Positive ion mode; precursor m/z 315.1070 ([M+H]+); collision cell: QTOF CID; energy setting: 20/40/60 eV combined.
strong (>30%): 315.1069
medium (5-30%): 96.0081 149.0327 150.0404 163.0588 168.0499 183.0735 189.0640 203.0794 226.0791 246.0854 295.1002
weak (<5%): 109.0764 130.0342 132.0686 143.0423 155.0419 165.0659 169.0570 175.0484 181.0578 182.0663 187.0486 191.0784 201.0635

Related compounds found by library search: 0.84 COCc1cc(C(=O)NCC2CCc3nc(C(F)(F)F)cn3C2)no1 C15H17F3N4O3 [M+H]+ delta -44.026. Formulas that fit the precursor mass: C9H19ClN4O6 (+1.3 ppm), C13H13F3N4O2 (+2.1 ppm), C12H24Cl2N2OS (+3.5 ppm), C8H11F5N8 (-9.4 ppm); 54 CHNOPSFCl formulas within 10 ppm. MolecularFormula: C13H13F3N4O2. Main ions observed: 246.0854 C10H11F3N3O+, 226.0791 C10H10F2N3O+, 203.0794 C9H10F3N2+. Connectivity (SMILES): O=C(NCC1CCc2nc(C(F)(F)F)cn2C1)c1ccon1.
